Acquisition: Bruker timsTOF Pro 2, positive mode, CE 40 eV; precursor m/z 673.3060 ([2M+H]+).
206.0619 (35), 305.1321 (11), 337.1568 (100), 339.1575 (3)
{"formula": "C17H21FN2O4", "rdbe": "8"}
